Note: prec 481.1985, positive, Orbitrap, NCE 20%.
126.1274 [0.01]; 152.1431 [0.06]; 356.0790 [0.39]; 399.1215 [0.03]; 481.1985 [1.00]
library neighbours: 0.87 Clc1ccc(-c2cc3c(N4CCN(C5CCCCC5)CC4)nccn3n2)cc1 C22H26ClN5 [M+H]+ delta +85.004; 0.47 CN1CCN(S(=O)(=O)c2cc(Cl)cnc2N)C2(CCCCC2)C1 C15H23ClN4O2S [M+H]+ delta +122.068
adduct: [M+H]+
neutral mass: 480.1928
candidate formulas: C17H35Cl2FN4O6 (-1.1 ppm), C26H29ClN4O3 (-3.3 ppm), C29H30F2O2S (-4.7 ppm); 149 CHNOPSFCl formulas within 5 ppm
formula: C26H29ClN4O3
precursor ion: C26H30ClN4O3+
rdbe: 14
groups: ester; methoxy; tertiary amine; benzene ring; piperazine; pyrimidine; aryl chloride
smiles: COC(=O)c1ccc2c(=O)n(-c3ccc(Cl)cc3)c(N3CCN(C4CCCCC4)CC3)nc2c1
